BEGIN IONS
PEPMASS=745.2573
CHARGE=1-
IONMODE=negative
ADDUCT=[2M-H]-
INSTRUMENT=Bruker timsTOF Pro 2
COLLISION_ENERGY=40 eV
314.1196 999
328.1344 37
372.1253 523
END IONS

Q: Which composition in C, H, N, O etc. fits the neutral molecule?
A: C20H20FNO5
Q: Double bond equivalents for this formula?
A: 11
Q: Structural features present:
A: carboxylic acid; amide; benzene ring; morpholine; aryl fluoride
Q: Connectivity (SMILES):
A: Cc1cc(C2CN(C(=O)c3ccc(OCC(=O)O)cc3)CCO2)ccc1F
